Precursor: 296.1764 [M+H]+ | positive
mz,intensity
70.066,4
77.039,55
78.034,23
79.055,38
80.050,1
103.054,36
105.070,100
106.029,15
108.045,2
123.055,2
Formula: C18H21N3O. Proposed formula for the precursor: C18H22N3O+. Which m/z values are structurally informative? 77.039 = phenyl, 70.066 = pyrrolinium (proline/pyrrolidine immonium). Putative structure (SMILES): CC(c1ccccc1)N1CCC(NC(=O)c2cccnc2)C1. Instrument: Bruker timsTOF Pro 2. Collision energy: 60 eV. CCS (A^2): 172.4.
